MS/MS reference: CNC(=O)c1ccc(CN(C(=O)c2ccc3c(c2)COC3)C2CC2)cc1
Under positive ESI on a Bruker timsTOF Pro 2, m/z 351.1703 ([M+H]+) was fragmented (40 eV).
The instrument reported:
# large
91.054; 119.050; 120.081; 147.044
# medium
148.076
# small
118.042
Collision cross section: 187.8
